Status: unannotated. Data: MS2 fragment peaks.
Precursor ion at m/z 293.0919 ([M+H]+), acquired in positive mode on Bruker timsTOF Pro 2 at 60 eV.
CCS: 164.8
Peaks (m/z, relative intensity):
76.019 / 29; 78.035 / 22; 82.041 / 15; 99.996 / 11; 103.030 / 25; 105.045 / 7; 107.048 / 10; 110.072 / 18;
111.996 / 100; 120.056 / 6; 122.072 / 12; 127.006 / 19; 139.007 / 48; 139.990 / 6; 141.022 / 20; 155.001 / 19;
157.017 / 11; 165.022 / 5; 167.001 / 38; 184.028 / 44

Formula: C12H13ClN6O
Groups: amide, aniline nitrogen, pyridine, pyrrolidine, aryl chloride
Name: 5-chloro-6-[3-(4H-1,2,4-triazol-3-yl)pyrrolidin-1-yl]pyridine-3-carboxamide
Smiles: NC(=O)c1cnc(N2CCC(c3nnc[nH]3)C2)c(Cl)c1
